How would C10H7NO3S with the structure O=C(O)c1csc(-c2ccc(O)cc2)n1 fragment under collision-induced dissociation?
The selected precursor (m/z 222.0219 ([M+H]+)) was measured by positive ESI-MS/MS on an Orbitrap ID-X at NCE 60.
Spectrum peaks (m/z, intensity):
Dominant [over 30%]: [56.9791; 119.0363; 132.0442]
Intermediate [5 to 30%]: [65.0383 [C5H5+]; 84.9739; 104.0492; 125.0053; 144.0443; 149.0054; 176.0165 [C9H6NOS+]]
Minor [up to 5%]: [57.9869; 111.0438; 121.0104; 222.0221 [C10H8NO3S+]]
